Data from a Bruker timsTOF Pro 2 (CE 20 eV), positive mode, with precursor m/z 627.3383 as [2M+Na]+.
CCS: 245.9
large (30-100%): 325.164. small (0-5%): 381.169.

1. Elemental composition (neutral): C16H22N4O2
